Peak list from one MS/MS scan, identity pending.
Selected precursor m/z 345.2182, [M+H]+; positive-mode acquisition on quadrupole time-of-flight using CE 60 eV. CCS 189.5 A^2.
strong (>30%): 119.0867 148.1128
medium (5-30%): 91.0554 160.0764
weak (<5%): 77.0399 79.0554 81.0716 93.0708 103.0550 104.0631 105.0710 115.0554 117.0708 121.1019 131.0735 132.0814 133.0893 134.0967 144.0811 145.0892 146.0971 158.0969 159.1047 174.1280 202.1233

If [M+H]+ is correct, the neutral compound is 345.2182 - 1.0073 = 344.2109 Da.
Mass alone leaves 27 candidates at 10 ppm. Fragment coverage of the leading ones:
C20H28N2O3 +2.7 ppm, 100%
C18H25FN6 -4.5 ppm, 100%
C14H29N6O2P +5.7 ppm, 94%
The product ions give C20H28N2O3 and C18H25FN6 the same support; formula: C20H28N2O3 (+2.7 ppm, RDBE 8).
Peak-by-peak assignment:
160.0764 C10H10NO+, loss of C10H19NO2
158.0969 C11H12N+, loss of C9H17NO3
148.1128 C10H14N+, loss of C10H15NO3
119.0867 C9H11+, loss of C11H18N2O3
117.0708 C9H9+, loss of C11H20N2O3
105.0710 C8H9+, loss of C12H20N2O3
81.0716 C6H9+, loss of C14H20N2O3
79.0554 C6H7+, loss of C14H22N2O3
Which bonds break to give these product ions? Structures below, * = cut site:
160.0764 *C(=O)N(*)c1c(C)cc(C)cc1C
148.1128 *CN(*)c1c(C)cc(C)cc1C
119.0867 *c1c(C)cc(C)cc1C
117.0708 *c1c(C)cc(C)cc1C
Which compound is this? N-(4-methyloxan-4-yl)-5-oxo-1-(2,4,6-trimethylphenyl)pyrrolidine-3-carboxamide, C20H28N2O3, SMILES Cc1cc(C)c(N2CC(C(=O)NC3(C)CCOCC3)CC2=O)c(C)c1.
